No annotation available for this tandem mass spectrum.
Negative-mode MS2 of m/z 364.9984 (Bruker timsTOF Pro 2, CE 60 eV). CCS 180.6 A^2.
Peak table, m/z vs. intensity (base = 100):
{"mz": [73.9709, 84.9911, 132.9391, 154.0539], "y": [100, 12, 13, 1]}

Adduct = [M-H]-
Neutral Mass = 366.0053
Precursor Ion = C13H9ClF3N2O3S-
Fragments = 132.9391 C3ClNOS-, 84.9911 CF3O-
Formula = C13H10ClF3N2O3S
Rdbe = 8
Groups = amide, phenol, benzene ring, trifluoromethyl, aryl chloride
Smiles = CN(Cc1ccc(OC(F)(F)F)cc1)C(=O)c1snc(O)c1Cl
